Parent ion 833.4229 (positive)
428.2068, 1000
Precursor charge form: [2M+Na]+
Best-fit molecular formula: C23H27N5O2
MS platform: Bruker timsTOF Pro 2
CE: 60 eV
Collision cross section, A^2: 291.2
